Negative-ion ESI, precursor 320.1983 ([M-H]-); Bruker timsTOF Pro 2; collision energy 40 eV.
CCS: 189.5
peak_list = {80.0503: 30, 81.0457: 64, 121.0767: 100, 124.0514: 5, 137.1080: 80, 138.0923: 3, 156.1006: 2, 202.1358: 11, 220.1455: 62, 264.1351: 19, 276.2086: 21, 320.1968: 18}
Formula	C17H27N3O3
Smiles	Cc1cc(C(=O)N2CCCCC2CCC(=O)O)nn1C(C)(C)C
